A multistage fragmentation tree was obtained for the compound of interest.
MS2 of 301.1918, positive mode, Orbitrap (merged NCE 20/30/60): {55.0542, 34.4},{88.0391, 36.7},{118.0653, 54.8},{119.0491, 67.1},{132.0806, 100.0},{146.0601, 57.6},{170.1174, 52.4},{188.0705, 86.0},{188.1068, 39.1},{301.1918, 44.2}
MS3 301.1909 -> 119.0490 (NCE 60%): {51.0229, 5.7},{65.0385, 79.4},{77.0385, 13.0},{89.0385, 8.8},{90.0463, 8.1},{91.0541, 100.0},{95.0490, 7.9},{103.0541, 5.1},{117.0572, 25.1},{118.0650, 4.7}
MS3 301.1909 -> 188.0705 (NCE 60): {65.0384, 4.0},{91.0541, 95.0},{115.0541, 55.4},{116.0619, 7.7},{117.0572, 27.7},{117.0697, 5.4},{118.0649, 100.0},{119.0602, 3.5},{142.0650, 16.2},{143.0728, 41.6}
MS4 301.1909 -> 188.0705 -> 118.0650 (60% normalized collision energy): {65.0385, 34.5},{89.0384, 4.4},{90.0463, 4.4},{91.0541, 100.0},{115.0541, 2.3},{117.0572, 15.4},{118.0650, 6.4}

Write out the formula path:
C18H25N2O2+ -(C7H15N)-> C11H10NO2+ -(C3H2O2)-> C8H8N+
adduct	[M+H]+
formula	C18H24N2O2
smiles	O=C(O)C(Cc1c[nH]c2ccccc12)NCC1CCCCC1
name	N-(cyclohexylmethyl)tryptophan
